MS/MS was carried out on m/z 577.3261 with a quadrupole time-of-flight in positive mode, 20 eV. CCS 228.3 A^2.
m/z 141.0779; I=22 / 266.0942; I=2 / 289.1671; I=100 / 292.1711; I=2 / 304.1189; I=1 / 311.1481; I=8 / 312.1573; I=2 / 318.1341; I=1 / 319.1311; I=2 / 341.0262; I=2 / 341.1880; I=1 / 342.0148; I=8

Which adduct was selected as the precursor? [2M+H]+. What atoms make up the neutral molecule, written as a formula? C15H20N4O2. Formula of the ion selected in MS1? C30H41N8O4+. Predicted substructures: amide, benzene ring. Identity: N-[1-(3-ethoxyphenyl)ethyl]-2-(3-methyl-1H-1,2,4-triazol-5-yl)acetamide. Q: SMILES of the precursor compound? CCOc1cccc(C(C)NC(=O)Cc2nc(C)n[nH]2)c1.
